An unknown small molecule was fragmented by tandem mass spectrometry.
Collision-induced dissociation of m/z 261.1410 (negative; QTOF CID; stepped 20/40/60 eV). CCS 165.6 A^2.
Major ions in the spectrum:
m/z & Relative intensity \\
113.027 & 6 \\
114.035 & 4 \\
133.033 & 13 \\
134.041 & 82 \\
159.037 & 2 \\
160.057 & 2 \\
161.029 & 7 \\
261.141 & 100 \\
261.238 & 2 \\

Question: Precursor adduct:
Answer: [M-H]-
Question: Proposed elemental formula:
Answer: C15H19FN2O
Question: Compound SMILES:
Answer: CC(NC(=O)c1c[nH]c2cc(F)ccc12)C(C)(C)C
